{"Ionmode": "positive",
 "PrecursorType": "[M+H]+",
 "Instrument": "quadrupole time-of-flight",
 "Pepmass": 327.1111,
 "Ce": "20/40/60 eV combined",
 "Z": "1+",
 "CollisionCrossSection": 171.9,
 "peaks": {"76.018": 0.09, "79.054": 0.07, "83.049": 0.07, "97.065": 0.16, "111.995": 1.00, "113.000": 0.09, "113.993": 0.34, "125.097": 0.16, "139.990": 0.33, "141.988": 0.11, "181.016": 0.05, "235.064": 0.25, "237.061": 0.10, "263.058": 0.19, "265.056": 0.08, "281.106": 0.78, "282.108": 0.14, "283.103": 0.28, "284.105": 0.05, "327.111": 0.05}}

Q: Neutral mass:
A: 326.1033
Q: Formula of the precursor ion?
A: C15H20ClN2O4+
Q: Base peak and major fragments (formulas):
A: 281.106 C14H18ClN2O2+; 263.058 C13H12ClN2O2+; 235.064 C12H12ClN2O+; 139.990 C6H3ClNO+; 125.097 C8H13O+; 111.995 C5H3ClN+; 97.065 C6H9O+; 76.018 C5H2N+
Q: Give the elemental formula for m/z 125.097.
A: C8H13O+
Q: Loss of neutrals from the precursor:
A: CH2O2 (formic acid (or H2O + CO)) to 281.106
Q: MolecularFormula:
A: C15H19ClN2O4
Q: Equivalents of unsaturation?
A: 7
Q: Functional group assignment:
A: carboxylic acid; amide; pyridine; aryl chloride
Q: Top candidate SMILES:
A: CCOC1CC(NC(=O)c2ccc(Cl)cn2)(C(=O)O)C1(C)C
